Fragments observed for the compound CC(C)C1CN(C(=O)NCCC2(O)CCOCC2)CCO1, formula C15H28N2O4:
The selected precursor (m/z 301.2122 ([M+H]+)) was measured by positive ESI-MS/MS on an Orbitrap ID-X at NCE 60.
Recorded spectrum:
42.034; 0.13 C2H4N+ | 56.049; 0.10 C3H6N+ | 69.070; 0.24 C5H9+ | 70.028; 1.00 C3H4NO+ | 72.044; 0.07 C3H6NO+ | 74.060; 0.27 C3H8NO+ | 81.070; 0.08 C6H9+ | 87.080; 0.13 C5H11O+ | 88.039; 0.22 C3H6NO2+ | 100.039; 0.06 C4H6NO2+ | 130.122; 0.08 C7H16NO+ | 156.102; 0.18 C8H14NO2+
